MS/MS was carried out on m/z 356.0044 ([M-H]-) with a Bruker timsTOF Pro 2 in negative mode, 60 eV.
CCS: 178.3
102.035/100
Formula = C16H12BrN3O2
Precursor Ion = C16H11BrN3O2-
Groups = amide; benzene ring; aryl bromide
Smiles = Cn1nc(C(=O)Nc2ccc(Br)cc2)c2ccccc2c1=O
